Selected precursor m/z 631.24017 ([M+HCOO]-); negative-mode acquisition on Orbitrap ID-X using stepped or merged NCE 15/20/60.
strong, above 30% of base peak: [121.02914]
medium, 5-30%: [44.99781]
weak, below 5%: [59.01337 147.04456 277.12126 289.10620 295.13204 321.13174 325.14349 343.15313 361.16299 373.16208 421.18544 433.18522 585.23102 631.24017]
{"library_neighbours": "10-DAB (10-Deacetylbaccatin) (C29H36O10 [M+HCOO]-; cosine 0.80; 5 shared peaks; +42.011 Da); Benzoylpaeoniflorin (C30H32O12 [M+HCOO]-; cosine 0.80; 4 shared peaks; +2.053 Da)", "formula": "C31H38O11"}
